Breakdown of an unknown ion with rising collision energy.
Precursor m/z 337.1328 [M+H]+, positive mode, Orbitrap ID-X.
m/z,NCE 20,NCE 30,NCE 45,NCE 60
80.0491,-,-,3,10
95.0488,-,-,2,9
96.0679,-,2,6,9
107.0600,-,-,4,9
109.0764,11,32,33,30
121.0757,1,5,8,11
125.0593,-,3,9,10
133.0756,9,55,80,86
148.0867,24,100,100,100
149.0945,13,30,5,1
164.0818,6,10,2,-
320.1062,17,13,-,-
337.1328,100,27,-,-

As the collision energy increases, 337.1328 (C15H21N4O3S+) gives way to 148.0867 (C8H10N3+) as the dominant ion.
fragments	320.1062 C15H18N3O3S+, 149.0945 C8H11N3+, 148.0867 C8H10N3+, 133.0756 C8H9N2+, 121.0757 C7H9N2+, 109.0764 C6H9N2+, 80.0491 C5H6N+
formula	C15H20N4O3S
smiles	COc1cccc(S(=O)(=O)N2CC(N)C(c3cn(C)cn3)C2)c1
